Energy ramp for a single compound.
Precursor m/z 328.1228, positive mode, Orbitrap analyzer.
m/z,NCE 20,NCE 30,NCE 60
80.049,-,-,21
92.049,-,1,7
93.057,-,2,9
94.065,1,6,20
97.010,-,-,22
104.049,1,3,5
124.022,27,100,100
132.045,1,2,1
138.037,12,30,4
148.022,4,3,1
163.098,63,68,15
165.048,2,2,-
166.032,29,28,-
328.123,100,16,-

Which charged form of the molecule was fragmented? [M+H]+. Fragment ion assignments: 166.032 C8H8NOS+; 163.098 C8H11N4+; 138.037 C7H8NS+; 94.065 C6H8N+. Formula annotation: C16H17N5OS. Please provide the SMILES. CC(C)c1nnc2ccc(SCC(=O)Nc3ccccc3)nn12.
